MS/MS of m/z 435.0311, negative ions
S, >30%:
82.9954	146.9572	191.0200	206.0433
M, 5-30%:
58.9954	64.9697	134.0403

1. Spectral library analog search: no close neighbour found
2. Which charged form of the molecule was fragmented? [M-H]-
3. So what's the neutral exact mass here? 436.0385
4. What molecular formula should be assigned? C19H17FN2O3S3
5. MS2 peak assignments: 82.9954 C4H3S-; 64.9697 HO2S-
6. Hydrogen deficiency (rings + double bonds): 12
7. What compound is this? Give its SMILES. CSc1cccc(NC(=O)c2sccc2S(=O)(=O)N(C)c2ccc(F)cc2)c1
8. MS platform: Orbitrap ID-X
9. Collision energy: NCE 60
